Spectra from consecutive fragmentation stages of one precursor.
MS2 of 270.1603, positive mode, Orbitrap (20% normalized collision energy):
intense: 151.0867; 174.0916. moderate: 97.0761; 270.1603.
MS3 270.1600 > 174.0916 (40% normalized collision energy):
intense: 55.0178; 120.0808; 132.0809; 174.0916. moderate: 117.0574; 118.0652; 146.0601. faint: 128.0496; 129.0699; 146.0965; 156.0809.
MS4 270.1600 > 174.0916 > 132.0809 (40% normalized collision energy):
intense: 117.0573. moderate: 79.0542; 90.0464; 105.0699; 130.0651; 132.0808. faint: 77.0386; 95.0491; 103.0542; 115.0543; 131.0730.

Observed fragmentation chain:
C16H20N3O+ -(C5H8N2)-> C11H12NO+ -(C2H2O)-> C9H10N+
1. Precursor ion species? [M+H]+
2. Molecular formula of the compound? C16H19N3O
3. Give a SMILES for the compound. Cc1cc(C)n(CCC(=O)N2CCc3ccccc32)n1
